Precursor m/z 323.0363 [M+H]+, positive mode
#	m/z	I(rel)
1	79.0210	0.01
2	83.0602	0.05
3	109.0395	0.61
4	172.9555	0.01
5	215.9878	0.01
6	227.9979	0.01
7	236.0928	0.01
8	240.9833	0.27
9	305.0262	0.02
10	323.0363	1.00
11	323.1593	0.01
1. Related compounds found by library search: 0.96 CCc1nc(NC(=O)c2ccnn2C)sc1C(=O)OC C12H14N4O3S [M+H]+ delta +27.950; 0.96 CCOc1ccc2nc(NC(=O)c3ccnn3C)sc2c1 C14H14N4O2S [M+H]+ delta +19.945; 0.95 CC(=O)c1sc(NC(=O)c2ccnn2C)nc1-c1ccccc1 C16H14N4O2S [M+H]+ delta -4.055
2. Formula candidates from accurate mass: C13H11ClN4O2S (-0.3 ppm), C10H14N2O6S2 (-0.9 ppm), C8H15ClO11 (-3.9 ppm), C18H7FO5 (+3.9 ppm); 52 CHNOPSFCl formulas within 5 ppm
3. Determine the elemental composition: C13H11ClN4O2S
4. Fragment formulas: 240.9833 C9H6ClN2O2S+, 109.0395 C5H5N2O+, 83.0602 C4H7N2+
5. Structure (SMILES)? c1(Cl)ccc(OC)c2nc(NC(=O)c3ccnn3C)sc12
6. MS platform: Orbitrap ID-X
7. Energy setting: NCE 20
